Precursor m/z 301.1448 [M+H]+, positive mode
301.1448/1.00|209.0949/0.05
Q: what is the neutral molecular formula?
C19H16N4
Formula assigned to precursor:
C19H17N4+
Structure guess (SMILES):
n1cccc(CNc2ccc(-c3cn4ccccc4n3)cc2)c1
Instrument:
Orbitrap ID-X
Which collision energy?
20% (normalized)
